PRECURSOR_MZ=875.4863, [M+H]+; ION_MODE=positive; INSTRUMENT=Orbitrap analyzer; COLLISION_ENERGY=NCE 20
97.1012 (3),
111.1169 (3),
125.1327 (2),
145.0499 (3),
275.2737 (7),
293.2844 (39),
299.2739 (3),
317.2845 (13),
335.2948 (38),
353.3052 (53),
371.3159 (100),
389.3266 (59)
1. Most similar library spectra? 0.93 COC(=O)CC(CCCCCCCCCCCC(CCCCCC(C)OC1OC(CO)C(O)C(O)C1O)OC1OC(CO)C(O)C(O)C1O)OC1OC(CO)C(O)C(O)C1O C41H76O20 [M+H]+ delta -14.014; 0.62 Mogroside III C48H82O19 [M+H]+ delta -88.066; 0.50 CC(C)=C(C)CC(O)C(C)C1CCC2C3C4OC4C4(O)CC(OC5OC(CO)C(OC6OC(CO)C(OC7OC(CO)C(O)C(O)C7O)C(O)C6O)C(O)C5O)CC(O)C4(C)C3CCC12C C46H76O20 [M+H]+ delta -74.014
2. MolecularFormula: C40H74O20
3. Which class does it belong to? Fatty acyl glycosides
4. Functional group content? carboxylic acid; alcohol; glycoside; long alkyl chain
5. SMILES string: CC(CCCCCC(CCCCCCCCCCCC(CC(=O)O)OC1OC(CO)C(O)C(O)C1O)OC1OC(CO)C(O)C(O)C1O)OC1OC(CO)C(O)C(O)C1O
6. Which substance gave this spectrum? 3,15,21-tris[[(2R,3R,4S,5S,6R)-3,4,5-trihydroxy-6-(hydroxymethyl)oxan-2-yl]oxy]docosanoic acid
